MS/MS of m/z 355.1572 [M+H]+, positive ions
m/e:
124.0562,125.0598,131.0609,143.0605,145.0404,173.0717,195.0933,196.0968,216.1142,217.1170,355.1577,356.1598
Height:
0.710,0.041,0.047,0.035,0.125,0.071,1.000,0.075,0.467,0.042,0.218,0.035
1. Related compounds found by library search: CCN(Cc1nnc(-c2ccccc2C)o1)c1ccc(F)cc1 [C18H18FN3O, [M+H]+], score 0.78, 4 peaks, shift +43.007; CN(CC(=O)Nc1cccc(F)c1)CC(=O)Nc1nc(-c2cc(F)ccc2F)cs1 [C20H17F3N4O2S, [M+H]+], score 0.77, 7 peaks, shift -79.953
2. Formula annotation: C19H19FN4O2
3. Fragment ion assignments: 195.0933 C10H12FN2O+; 143.0605 C9H7N2+; 131.0609 C8H7N2+; 124.0562 C7H7FN+
4. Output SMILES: CN(CCC(=O)Nc1ccccc1C#N)CC(=O)Nc1cccc(F)c1
5. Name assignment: N-(2-cyanophenyl)-3-({[(3-fluorophenyl)carbamoyl]methyl}(methyl)amino)propanamide
6. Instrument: Bruker timsTOF Pro 2
7. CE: stepped 20/40/60 eV
8. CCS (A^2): 185.7
